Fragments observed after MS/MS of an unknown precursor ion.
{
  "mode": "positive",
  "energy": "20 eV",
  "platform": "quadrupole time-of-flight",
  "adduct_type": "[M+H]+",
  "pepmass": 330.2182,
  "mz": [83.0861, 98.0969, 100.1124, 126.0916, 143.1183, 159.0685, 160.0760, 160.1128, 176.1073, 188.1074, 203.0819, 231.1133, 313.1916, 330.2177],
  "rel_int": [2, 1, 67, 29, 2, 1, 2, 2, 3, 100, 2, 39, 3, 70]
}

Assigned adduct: [M+H]+. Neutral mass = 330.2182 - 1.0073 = 329.2109 Da.
We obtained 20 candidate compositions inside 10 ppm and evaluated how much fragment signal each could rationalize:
C11H29ClFN7O +0.9 ppm, 44%
C10H29FN7O2P +1.5 ppm, 87%
C19H27N3O2 +1.8 ppm, 100%
C9H25F2N9O2 +3.0 ppm, 87%
C12H24FN9O +6.5 ppm, 42%
Taking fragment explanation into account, C19H27N3O2 ranks highest (+1.8 ppm; RDBE 8).
Assign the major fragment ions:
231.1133 C13H15N2O2+, loss of C6H13N
188.1074 C12H14NO+, loss of C7H14N2O
176.1073 C11H14NO+, loss of C8H14N2O
126.0916 C7H12NO+, loss of C12H16N2O
100.1124 C6H14N+, loss of C13H14N2O2
Which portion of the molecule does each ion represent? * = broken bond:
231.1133 *C(=O)NCCc1c[nH]c2cccc(OCC)c12
188.1074 *CCc1c[nH]c2cccc(OCC)c12
176.1073 *Cc1c[nH]c2cccc(OCC)c12
126.0916 *C(=O)N1CCCC(C)C1
Our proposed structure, CCOc1cccc2[nH]cc(CCNC(=O)N3CCCC(C)C3)c12, matches the formula C19H27N3O2.
